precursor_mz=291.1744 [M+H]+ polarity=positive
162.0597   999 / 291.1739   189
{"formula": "C13H26N2O3S", "precursor_ion": "C13H27N2O3S+", "name": "2-[(1,1-dioxo-1lambda6-thiolan-3-yl)(methyl)amino]-N,N-bis(propan-2-yl)acetamide", "smiles": "CC(C)N(C(=O)CN(C)C1CCS(=O)(=O)C1)C(C)C", "instrument": "Bruker timsTOF Pro 2", "collision_energy": "stepped 20/40/60 eV", "ccs": "168.3"}
